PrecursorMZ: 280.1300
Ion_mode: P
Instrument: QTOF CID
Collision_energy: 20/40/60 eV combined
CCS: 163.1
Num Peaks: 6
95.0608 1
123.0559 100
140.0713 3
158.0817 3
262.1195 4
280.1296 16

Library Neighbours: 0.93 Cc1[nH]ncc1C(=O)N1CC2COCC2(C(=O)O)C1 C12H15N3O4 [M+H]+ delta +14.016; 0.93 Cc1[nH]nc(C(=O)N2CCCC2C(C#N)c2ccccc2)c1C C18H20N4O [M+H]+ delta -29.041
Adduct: [M+H]+
Candidate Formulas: C13H17N3O4 (+2.9 ppm), C11H19F2N3OS (+3.7 ppm), C8H18ClN7O2 (+6.0 ppm), C14H18FN3S (+7.8 ppm), C13H18ClN5 (-8.4 ppm); 18 CHNOPSFCl formulas within 10 ppm
Formula: C13H17N3O4
Fragments: 262.1195 C13H16N3O3+, 158.0817 C7H12NO3+, 140.0713 C7H10NO2+, 123.0559 C6H7N2O+
Groups: carboxylic acid, amide, pyrrolidine, pyrazole
Name: rac-(3aR,6aR)-5-(3,4-dimethyl-1H-pyrazole-5-carbonyl)-hexahydro-1H-furo[3,4-c]pyrrole-3a-carboxylic acid
Smiles: Cc1n[nH]c(C(=O)N2CC3COCC3(C(=O)O)C2)c1C
